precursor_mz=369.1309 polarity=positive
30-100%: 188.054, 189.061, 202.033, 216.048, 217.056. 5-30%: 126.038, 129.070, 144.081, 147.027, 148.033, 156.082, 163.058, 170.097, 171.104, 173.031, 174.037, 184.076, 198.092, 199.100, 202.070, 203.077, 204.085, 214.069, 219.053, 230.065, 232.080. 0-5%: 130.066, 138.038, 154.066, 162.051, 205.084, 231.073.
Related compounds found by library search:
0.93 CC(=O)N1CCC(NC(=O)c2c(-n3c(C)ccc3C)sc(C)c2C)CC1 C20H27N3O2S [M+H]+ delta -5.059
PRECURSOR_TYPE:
[M+H]+
Formula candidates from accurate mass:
C17H24N2O3S2 (+2.1 ppm), C16H20N2O8 (+4.5 ppm), C15H26Cl2N2O4 (-9.1 ppm); 113 CHNOPSFCl formulas within 10 ppm
Which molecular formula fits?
C17H24N2O3S2
Annotation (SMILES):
Cc1sc(-n2c(C)ccc2C)c(C(=O)NCCCS(C)(=O)=O)c1C
Instrument:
Bruker timsTOF Pro 2
Energy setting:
60 eV
CCS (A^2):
179.3
